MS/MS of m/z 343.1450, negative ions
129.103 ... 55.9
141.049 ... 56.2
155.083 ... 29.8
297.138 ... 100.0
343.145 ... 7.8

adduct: [M+HCOO]-
candidate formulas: C21H18N2 (-0.7 ppm), C13H22N4O2S (+1.5 ppm), C10H23FN4O3S (-2.3 ppm), C11H24FN2O4P (+3.4 ppm); 26 CHNOPSFCl formulas within 10 ppm
formula: C13H22N4O2S
fragments: 297.138 C13H21N4O2S-, 155.083 C7H11N2O2-, 141.049 C6H9N2S-, 129.103 C6H13N2O-
neutral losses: CH2O2 (formic acid from the adduct) to 297.138
groups: amide, urea, thiazole
smiles: CCc1nc(CNC(=O)NCC(=O)NCC(C)C)cs1
instrument: Bruker timsTOF Pro 2
collision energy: 20 eV
ccs: 185.8
